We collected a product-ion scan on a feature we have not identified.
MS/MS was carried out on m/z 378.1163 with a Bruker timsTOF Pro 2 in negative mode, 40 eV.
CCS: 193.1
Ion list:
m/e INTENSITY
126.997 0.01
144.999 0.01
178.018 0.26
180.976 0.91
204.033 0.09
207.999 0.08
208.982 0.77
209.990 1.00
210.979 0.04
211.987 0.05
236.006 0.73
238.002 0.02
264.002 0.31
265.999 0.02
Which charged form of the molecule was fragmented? [M-H]-
Neutral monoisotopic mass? 379.1234
Can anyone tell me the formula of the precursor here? C17H21ClN5OS-
What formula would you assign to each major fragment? 264.002 C11H7ClN3OS-, 236.006 C10H7ClN3S-, 209.990 C8H5ClN3S-, 178.018 C8H5ClN3-
Deduce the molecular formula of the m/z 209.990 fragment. C8H5ClN3S-
Which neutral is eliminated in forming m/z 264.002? C6H14N2
Give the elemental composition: C17H22ClN5OS
Determine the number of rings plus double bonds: 9
Which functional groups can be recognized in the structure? amide; tertiary amine; thioether; benzene ring; piperazine; aryl chloride
Proposed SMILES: CCN1CCN(C(=O)C(C)Sc2nnc(-c3ccc(Cl)cc3)[nH]2)CC1
